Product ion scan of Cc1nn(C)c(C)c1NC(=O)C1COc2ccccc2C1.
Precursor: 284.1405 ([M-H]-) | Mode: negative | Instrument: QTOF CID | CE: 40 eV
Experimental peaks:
<peaks>
(133.066 m/z, 100),
(119.052 m/z, 15),
(147.045 m/z, 14),
(92.026 m/z, 7),
(107.052 m/z, 4),
(142.066 m/z, 4)
</peaks>
CCS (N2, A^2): 172.8
